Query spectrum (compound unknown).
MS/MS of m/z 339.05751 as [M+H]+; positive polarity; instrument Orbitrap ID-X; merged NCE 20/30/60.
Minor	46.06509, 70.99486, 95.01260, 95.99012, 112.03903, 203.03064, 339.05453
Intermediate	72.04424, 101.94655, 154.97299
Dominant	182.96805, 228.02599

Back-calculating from [M+H]+, 339.05751 - 1.0073 yields a neutral mass of 338.0502 Da.
62 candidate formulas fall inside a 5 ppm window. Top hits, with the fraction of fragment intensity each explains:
C11H16FN2O5PS +0.2 ppm, 96%
C8H15ClN8OS2 +1.1 ppm, 98%
C13H14N4O3S2 -1.5 ppm, 100%
Given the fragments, C13H14N4O3S2 is the most plausible formula (-1.5 ppm; RDBE 9).
Sub-formulas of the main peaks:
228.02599 C8H10N3OS2+, loss of C5H5NO2
182.96805 C6H3N2OS2+, loss of C7H12N2O2
154.97299 C5H3N2S2+, loss of C8H12N2O3
95.99012 C4H2NS+, loss of C9H13N3O3S
72.04424 C3H6NO+, loss of C10H9N3O2S2
Likely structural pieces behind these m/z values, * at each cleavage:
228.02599 *C(=S)Nc1nc(C)c(C(=O)N(C)C)s1
182.96805 *C(=O)c1sc(NC(*)=S)nc1C
154.97299 *C(=S)Nc1nc(C)c(*)s1
95.99012 *c1nc(C)c(*)s1
Taken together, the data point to 2-{[(2-furoylamino)carbothioyl]amino}-N,N,4-trimethyl-1,3-thiazole-5-carboxamide (C13H14N4O3S2; Cc1nc(NC(=S)NC(=O)c2ccco2)sc1C(=O)N(C)C).
